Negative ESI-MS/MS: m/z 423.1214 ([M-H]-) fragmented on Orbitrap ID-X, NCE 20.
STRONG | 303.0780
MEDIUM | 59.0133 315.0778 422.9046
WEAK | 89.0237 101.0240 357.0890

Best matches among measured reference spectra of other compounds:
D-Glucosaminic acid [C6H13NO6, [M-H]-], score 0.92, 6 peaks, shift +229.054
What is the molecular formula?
C21H25ClO7
Which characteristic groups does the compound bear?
alcohol; benzene ring; aryl chloride
In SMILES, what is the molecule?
CCOc1ccc(Cc2cc(C3(O)OC(CO)C(O)C(O)C3O)ccc2Cl)cc1
Name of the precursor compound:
Dapagliflozin impurity
